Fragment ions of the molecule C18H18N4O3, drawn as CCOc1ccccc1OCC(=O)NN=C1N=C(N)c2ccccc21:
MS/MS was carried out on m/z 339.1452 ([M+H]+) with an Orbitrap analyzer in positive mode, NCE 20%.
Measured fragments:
  339.1450/100 C18H19N4O3+
  173.0822/36 C9H9N4+
  161.0821/26 C8H9N4+
  201.0771/19 C10H9N4O+
  158.0712/10 C9H8N3+
  202.0849/10 C10H10N4O+
  159.0791/6 C9H9N3+
  151.0753/5 C9H11O2+
  322.1187/4 C18H16N3O3+
  321.1347/4 C18H17N4O2+
  185.0584/3 C10H7N3O+
  146.0713/2 C8H8N3+
